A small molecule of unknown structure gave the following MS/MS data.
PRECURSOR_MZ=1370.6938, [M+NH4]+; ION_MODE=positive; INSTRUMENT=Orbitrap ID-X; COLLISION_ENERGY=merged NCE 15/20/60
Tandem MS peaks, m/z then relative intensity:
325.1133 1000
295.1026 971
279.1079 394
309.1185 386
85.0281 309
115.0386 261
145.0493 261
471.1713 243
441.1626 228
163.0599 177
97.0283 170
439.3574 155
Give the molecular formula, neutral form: C64H104O30. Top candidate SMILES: CC1OC(OC2CCC3(C)C(CCC4(C)C3CC=C3C5CC(C)(C)CCC5(C(=O)OC5OC(CO)C(OC6OCC(OC7OCC(O)C(O)C7O)C(O)C6O)C(O)C5O)CCC34C)C2(C)C)C(O)C(O)C1OC1OC(CO)C(O)C(OC2OC(CO)C(O)C(O)C2O)C1O.
